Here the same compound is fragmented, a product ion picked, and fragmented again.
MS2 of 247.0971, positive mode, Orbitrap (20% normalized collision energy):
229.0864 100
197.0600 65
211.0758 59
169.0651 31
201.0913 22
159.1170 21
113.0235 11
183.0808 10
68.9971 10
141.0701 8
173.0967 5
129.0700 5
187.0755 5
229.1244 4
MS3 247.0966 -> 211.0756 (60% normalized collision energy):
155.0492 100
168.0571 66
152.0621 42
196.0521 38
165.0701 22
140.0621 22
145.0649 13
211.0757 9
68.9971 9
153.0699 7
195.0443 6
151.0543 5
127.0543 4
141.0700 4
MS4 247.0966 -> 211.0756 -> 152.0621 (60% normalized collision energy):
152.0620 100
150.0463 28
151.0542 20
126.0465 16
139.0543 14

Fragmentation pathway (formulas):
C14H15O4+ -(H4O2)-> C14H11O2+ -(C2H3O2)-> C12H8+
Adduct: [M+H]+. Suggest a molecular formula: C14H14O4. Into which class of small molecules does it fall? Kavalactones. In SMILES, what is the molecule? COC1=CC(=O)OC(C=Cc2ccccc2)C1O. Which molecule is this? (2S,3S)-3-hydroxy-4-methoxy-2-[(E)-2-phenylethenyl]-2,3-dihydropyran-6-one.
